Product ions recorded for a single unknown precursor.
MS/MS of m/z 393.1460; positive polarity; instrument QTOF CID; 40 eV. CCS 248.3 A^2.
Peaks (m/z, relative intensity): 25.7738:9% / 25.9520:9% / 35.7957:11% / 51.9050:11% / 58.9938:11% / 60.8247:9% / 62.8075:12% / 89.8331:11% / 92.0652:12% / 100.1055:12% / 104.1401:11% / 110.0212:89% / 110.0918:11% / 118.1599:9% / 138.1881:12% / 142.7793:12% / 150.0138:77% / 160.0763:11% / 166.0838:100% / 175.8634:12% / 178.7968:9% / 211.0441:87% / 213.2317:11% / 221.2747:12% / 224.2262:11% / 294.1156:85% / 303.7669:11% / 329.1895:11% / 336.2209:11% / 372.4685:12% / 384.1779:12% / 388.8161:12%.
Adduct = [M+H]+
Formula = C17H23F3N2O3S
Smiles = CCc1ccc(C(=O)NC2CCCN(CC(F)(F)F)C2)cc1S(C)(=O)=O
